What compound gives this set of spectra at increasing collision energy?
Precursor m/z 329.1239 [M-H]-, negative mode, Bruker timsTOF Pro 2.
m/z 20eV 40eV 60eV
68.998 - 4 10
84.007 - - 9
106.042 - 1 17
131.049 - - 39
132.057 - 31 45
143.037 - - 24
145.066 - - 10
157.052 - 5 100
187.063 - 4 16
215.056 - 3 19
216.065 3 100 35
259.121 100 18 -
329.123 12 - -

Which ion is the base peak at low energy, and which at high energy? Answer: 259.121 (C13H15N4O2-) and 157.052 (C8H5N4-), respectively.
Question: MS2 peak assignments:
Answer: 259.121 C13H15N4O2-, 215.056 C10H7N4O2-, 187.063 C9H7N4O-, 157.052 C8H5N4-, 132.057 C7H6N3-
Question: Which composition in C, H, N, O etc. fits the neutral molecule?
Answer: C14H17F3N4O2
Question: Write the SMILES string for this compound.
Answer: Cc1[nH]nc2ncc(C(=O)NC(C(C)C)C(O)C(F)(F)F)cc12
Question: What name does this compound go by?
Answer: 3-methyl-N-[(2S,3S)-1,1,1-trifluoro-2-hydroxy-4-methylpentan-3-yl]-2H-pyrazolo[3,4-b]pyridine-5-carboxamide
